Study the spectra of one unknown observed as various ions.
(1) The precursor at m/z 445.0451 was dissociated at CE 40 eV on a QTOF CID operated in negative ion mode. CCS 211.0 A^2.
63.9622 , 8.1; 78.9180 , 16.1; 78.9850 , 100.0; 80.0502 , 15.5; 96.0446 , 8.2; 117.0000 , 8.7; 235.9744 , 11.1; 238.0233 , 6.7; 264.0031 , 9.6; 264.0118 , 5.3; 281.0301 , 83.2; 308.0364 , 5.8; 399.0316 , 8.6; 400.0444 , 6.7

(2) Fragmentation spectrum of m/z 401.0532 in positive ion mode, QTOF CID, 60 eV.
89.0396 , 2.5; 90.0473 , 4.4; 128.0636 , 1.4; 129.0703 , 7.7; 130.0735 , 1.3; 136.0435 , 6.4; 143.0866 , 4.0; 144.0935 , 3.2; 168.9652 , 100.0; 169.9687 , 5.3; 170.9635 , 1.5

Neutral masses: 400.0469 from 445.0451 as [M+HCOO]-; 400.0459 from 401.0532 as [M+H]+.
What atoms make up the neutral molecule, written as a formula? C16H21BrN2O3S. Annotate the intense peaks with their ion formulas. from the [M+HCOO]- precursor, 281.0301 C12H14BrN2O-; 264.0031 C12H11BrNO-; 80.0502 C5H6N-; 78.9850 CH3O2S-; 78.9180 Br-. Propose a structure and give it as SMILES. O=C(NC1CCS(=O)(=O)C1)NC(c1ccc(Br)cc1)C1CCC1.
